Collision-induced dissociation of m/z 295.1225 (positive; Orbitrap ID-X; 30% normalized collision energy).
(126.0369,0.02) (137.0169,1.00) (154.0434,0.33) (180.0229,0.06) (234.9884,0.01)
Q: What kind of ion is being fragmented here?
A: [M+H]+
Q: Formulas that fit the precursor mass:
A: C13H24ClO3P (+0.2 ppm), C13H18N4O2S (+0.6 ppm), C11H20FN2O4P (+2.6 ppm), C10H19FN4O3S (-3.3 ppm); 14 CHNOPSFCl formulas within 5 ppm
Q: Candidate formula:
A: C13H18N4O2S
Q: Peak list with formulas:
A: 180.0229 C7H6N3OS+, 154.0434 C6H8N3S+, 137.0169 C6H5N2S+
Q: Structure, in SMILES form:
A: O=C(NCc1cn2ccsc2n1)NC1CCC(O)CC1
